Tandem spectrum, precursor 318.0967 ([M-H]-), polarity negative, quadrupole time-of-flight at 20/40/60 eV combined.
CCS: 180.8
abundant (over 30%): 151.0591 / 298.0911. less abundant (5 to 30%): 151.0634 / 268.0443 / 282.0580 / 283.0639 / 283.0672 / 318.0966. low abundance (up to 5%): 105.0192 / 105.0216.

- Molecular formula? C17H18FNO2S
- Deduced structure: COc1cccc(F)c1NC(=O)c1cc2c(s1)CCC(C)C2
